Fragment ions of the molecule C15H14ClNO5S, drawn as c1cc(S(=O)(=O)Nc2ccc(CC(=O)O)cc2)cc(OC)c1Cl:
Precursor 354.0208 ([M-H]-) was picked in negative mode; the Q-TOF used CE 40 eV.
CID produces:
large	190.9574,231.0461
medium	126.9966,153.0116,154.9803,204.9733,295.0074
small	111.0026,141.9854,230.0367,259.0326
